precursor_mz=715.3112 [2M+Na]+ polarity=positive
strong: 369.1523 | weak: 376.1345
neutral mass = 346.1617
formula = C15H21F3N4O2
instrument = Bruker timsTOF Pro 2
collision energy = 20/40/60 eV combined
ccs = 246.1
